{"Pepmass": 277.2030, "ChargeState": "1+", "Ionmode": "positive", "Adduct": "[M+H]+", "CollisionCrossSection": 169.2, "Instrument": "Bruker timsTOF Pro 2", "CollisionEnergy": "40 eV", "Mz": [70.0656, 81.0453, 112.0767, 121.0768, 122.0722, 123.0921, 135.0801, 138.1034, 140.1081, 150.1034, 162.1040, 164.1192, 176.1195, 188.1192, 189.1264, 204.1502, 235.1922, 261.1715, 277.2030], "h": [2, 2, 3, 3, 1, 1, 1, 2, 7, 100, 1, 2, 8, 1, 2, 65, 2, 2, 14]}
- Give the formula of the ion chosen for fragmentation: C15H25N4O+
- Main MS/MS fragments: 204.1502 C12H18N3+; 176.1195 C10H14N3+; 150.1034 C8H12N3+
- How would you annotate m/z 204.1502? C12H18N3+
- Formula: C15H24N4O
- Structure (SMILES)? CC(=O)N(C)C1CCN(c2ccnc(C(C)C)n2)CC1
- Identify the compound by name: N-methyl-N-{1-[2-(propan-2-yl)pyrimidin-4-yl]piperidin-4-yl}acetamide
